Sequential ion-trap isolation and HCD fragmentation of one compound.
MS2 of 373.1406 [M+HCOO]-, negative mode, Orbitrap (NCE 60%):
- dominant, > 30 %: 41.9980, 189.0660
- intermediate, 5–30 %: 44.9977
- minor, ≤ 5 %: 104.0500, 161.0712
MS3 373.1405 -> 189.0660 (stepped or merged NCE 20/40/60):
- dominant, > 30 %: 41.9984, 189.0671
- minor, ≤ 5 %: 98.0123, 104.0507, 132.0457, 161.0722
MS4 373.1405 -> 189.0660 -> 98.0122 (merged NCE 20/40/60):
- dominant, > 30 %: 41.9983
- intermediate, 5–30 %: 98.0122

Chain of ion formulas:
C19H21N2O6- -(C9H12O4)-> C10H9N2O2- -(C7H7)-> C3H2N2O2-
Identify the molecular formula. C18H20N2O4
Top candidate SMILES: O=C(NC(CO)C(=O)NCc1ccccc1)OCc1ccccc1
